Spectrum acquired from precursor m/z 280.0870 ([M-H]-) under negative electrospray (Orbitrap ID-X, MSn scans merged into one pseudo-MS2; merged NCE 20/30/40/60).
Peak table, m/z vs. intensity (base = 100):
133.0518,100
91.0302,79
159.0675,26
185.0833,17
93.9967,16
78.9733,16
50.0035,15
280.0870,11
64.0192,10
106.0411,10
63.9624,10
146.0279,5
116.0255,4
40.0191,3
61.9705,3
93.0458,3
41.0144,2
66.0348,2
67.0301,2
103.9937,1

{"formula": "C11H15N5O2S", "smiles": "CS(=O)(=O)NC1CC(Nc2ncnc3[nH]ccc23)C1"}
